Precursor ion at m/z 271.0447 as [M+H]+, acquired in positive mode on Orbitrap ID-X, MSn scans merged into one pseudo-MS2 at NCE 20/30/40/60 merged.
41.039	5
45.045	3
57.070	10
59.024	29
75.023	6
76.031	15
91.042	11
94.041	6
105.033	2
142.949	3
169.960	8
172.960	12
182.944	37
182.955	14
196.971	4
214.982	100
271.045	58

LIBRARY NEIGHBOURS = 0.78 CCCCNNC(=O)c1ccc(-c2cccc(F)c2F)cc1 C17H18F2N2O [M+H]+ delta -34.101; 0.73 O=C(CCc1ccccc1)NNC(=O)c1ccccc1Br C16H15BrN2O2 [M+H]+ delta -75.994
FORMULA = C11H15BrN2O
PRECURSOR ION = C11H16BrN2O+
FRAGMENTS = 214.982 C7H8BrN2O+, 182.955 C6H4BrN2+, 182.944 C7H4BrO+, 76.031 C6H4+, 59.024 CH3N2O+
DIAGNOSTIC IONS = 57.070 = butyl cation
RDBE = 5
CLASS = Benzene and substituted derivatives / Benzoic acids and derivatives
SMILES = CCCCNNC(=O)c1ccc(Br)cc1
